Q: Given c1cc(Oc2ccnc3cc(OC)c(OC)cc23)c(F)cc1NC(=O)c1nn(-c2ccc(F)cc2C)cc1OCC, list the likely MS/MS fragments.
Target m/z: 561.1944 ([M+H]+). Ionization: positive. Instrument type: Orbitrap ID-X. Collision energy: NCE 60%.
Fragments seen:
189.0784 74
247.0878 4 C13H12FN2O2+
314.1060 39 C17H15FN2O3+
315.1134 5 C17H16FN2O3+
325.0617 6 C17H10FN2O4+
341.0929 47 C18H14FN2O4+
352.0726 3
368.1035 100
